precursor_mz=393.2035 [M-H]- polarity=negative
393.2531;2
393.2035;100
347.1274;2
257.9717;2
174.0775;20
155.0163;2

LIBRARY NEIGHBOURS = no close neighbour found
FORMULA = C21H26N6O2
GROUPS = amide, benzene ring, imidazole, pyrimidine
SMILES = c1cn(-c2cc(NCCNC(=O)c3ccc(OCCCC)cc3)ncn2)c(C)n1
INSTRUMENT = Orbitrap ID-X
COLLISION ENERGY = 20% (normalized)
